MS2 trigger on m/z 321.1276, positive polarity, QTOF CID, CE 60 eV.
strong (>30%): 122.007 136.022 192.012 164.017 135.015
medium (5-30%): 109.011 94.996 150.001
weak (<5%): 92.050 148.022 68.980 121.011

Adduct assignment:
[M+H]+
exact_mass_neutral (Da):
320.1195
Formula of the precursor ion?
C16H21N2O3S+
List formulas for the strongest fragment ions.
192.012 C9H6NO2S+; 164.017 C8H6NOS+; 150.001 C7H4NOS+; 136.022 C7H6NS+; 135.015 C7H5NS+; 122.007 C6H4NS+; 109.011 C6H5S+; 92.050 C6H6N+
Suggest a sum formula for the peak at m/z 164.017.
C8H6NOS+
From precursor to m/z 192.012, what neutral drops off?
C7H15NO
Predicted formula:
C16H20N2O3S
Name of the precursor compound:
N-[(5,5-dimethyloxolan-2-yl)methyl]-3-oxo-3,4-dihydro-2H-1,4-benzothiazine-7-carboxamide
Propose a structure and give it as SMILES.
c1cc(C(=O)NCC2CCC(C)(C)O2)cc2c1NC(=O)CS2
